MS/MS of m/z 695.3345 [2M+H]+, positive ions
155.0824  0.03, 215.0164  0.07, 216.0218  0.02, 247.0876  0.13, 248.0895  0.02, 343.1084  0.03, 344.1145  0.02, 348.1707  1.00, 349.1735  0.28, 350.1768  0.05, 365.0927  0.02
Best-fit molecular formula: C21H21N3O2. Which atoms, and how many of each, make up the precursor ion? C42H43N6O4+. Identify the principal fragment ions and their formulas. 348.1707 C21H22N3O2+; 247.0876 C16H11N2O+. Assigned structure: CC1COCCN1C(=O)c1cccc(-n2nccc2-c2ccccc2)c1. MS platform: Bruker timsTOF Pro 2. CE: 40 eV. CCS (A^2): 255.7.
